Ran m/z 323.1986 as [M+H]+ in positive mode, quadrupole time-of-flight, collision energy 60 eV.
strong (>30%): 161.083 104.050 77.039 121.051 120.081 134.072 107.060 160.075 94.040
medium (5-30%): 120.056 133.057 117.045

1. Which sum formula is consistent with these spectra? C18H22N6
2. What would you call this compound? 3-{[1-(4-phenylpiperazin-1-yl)propan-2-yl]amino}pyrazine-2-carbonitrile
3. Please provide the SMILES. CC(CN1CCN(c2ccccc2)CC1)Nc1nccnc1C#N
